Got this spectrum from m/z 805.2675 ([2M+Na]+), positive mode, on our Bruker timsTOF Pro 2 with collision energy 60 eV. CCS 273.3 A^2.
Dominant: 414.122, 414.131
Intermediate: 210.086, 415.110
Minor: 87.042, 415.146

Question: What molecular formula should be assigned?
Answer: C19H25N3O2S2
Question: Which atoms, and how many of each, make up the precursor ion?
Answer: C38H50N6NaO4S4+
